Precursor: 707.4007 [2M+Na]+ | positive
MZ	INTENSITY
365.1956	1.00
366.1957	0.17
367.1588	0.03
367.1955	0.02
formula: C19H26N4O2
fragments: 365.1956 C19H26N4NaO2+
smiles: CCc1c(NC(=O)NC2CCCCC2O)cnn1-c1ccccc1C
instrument: Bruker timsTOF Pro 2
collision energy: 40 eV
ccs: 281.6
